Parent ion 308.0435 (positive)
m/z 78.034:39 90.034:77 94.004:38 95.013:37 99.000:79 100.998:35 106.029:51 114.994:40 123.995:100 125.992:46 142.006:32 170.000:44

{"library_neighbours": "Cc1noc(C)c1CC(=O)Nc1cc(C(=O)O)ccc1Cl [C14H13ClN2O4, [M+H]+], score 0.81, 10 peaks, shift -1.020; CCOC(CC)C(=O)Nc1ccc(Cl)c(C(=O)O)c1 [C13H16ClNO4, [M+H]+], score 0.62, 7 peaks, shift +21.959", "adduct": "[M+H]+", "neutral_mass": "307.0360", "formula": "C13H10ClN3O4", "fragments": "142.006 C6H5ClNO+, 123.995 C6H3ClN+, 106.029 C6H4NO+, 90.034 C6H4N+", "rdbe": "10", "smiles": "Cn1nc(C(=O)Nc2cc(C(=O)O)ccc2Cl)ccc1=O", "instrument": "Bruker timsTOF Pro 2", "collision_energy": "60 eV", "ccs": "175.5"}
